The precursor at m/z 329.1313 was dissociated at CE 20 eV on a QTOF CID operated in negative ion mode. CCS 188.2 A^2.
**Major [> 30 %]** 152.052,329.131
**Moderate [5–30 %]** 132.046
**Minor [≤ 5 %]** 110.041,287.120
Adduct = [M-H]-
Formula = C18H19FN2O3
Fragments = 287.120 C16H16FN2O2-; 152.052 C8H7FNO-; 132.046 C8H6NO-
Smiles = COC(C)c1cccc(NC(=O)c2cc(NC(C)=O)ccc2F)c1
